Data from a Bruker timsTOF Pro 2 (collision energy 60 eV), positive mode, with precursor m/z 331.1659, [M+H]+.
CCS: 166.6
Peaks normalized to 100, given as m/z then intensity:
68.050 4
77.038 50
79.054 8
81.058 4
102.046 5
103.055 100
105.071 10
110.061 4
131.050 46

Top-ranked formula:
C18H22N2O4
Tentative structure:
Cc1noc(C)c1CC(C)C(=O)NCCc1ccc(C(=O)O)cc1
